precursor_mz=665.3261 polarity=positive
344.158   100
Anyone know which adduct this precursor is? [2M+Na]+
Which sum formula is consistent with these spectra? C16H23N3O4
Major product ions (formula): 344.158 C16H23N3NaO4+
Instrument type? Bruker timsTOF Pro 2
Collision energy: 40 eV
Collision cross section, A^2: 249.4
